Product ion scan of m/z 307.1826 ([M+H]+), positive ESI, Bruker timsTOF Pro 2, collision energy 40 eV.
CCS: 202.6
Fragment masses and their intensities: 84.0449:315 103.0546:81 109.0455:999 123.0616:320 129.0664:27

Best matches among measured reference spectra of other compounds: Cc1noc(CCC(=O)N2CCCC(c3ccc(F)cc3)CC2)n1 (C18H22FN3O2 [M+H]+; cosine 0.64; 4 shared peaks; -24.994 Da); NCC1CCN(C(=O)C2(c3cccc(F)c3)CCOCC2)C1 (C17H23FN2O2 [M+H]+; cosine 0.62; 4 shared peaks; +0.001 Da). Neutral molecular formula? C17H23FN2O2. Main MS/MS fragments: 123.0616 C8H8F+; 109.0455 C7H6F+; 84.0449 C4H6NO+. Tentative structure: CC(C)(C)CC(NC(=O)C1CCC(=O)N1)c1ccc(F)cc1. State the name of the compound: N-[1-(4-fluorophenyl)-3,3-dimethylbutyl]-5-oxopyrrolidine-2-carboxamide.
